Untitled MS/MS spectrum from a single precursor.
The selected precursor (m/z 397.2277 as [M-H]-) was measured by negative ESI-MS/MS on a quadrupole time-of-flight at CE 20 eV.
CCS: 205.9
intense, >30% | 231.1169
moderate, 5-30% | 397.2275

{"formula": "C19H34N4O3S", "smiles": "CN1C2CCC1CC(NC(=O)N1CCCC(S(=O)(=O)NC3CCCC3)C1)C2"}
